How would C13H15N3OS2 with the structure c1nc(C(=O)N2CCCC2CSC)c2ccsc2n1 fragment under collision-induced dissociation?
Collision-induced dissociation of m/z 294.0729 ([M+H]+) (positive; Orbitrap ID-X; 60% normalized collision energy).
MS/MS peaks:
135.0009|100 [C6H3N2S+]
67.0540|25 [C5H7+]
153.0115|12
192.0225|5 [C8H6N3OS+]
61.0104|5 [C2H5S+]
65.0384|4 [C5H5+]
